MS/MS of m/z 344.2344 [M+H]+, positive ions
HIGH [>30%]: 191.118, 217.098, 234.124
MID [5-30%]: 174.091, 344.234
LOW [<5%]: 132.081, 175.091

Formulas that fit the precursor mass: C12H31ClFN7O (+2.5 ppm), C20H29N3O2 (+3.3 ppm), C15H30ClN7 (+5.8 ppm), C15H27F2N7 (-7.2 ppm); 19 CHNOPSFCl formulas within 10 ppm. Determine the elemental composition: C20H29N3O2. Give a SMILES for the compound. CC(=O)Nc1cccc2c1CCN(C(=O)NC1CCCCCCC1)C2. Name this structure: N-cyclooctyl-5-acetamido-1,2,3,4-tetrahydroisoquinoline-2-carboxamide. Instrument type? Bruker timsTOF Pro 2. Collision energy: 20 eV. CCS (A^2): 185.4.
